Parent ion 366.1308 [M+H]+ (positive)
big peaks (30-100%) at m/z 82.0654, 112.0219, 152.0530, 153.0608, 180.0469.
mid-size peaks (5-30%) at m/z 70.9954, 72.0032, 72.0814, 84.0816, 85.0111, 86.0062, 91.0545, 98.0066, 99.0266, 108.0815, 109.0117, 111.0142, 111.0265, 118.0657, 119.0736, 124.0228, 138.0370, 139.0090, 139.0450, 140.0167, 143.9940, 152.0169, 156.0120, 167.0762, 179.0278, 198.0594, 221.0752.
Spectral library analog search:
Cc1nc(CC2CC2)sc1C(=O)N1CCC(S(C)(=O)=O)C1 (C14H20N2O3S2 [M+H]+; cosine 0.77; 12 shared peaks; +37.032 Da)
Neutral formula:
C17H23N3O2S2
Assigned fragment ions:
153.0608 C8H11NS+; 152.0530 C8H10NS+; 112.0219 C5H6NS+
Loss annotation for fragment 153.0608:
C9H13N2O2S
What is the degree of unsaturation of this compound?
8
Compound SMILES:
Cc1nc(CC2CC2)sc1C(=O)N1CSCC1C(=O)N(C)C1CC1
Instrument:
Bruker timsTOF Pro 2
Energy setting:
60 eV
CCS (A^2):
191.4
